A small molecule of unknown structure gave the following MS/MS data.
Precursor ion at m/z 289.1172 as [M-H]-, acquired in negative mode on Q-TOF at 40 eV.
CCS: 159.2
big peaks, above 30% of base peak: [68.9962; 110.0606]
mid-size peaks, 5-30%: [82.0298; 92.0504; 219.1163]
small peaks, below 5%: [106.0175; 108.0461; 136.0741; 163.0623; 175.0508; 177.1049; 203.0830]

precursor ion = C13H16F3N2O2-
formula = C13H17F3N2O2
rdbe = 5
smiles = CCc1noc(C)c1C(=O)NC(C)(C1CC1)C(F)(F)F
